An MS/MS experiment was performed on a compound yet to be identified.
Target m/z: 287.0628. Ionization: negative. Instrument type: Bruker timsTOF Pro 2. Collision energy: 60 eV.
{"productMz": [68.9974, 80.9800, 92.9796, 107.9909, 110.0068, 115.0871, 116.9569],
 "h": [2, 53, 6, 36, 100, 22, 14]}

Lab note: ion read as [M-H]-, so M = 287.0628 + 1.0073 = 288.0701 Da.
Formula: C12H17ClN2O2S, +0.5 ppm, RDBE 5 (one of 51 candidates at 10 ppm).
What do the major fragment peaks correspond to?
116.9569 C4H2ClS-, loss of C8H14N2O2
115.0871 C5H11N2O-, loss of C7H5ClOS
110.0068 C5H4NS-, loss of C7H12ClNO2
107.9909 C5H2NS-, loss of C7H14ClNO2
92.9796 C5HS-, loss of C7H15ClN2O2
80.9800 C4HS-, loss of C8H15ClN2O2
Final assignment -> N-[(5-chlorothiophen-2-yl)methyl]-2-acetamido-3-methylbutanamide, C12H17ClN2O2S, CC(=O)NC(C(=O)NCc1ccc(Cl)s1)C(C)C
